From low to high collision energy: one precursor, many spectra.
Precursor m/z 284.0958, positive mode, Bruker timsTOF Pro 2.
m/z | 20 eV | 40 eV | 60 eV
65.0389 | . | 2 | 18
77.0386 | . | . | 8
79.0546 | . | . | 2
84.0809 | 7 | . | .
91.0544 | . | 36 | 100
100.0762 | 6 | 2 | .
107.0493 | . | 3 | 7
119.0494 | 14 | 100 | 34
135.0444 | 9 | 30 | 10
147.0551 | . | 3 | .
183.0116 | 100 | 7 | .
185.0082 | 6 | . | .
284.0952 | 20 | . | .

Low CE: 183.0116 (C8H7O3S+) most intense. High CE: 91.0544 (C7H7+) most intense.
adduct	[M+H]+
formula	C13H17NO4S
smiles	CC1CN(S(=O)(=O)c2ccc3c(c2)CCO3)CCO1
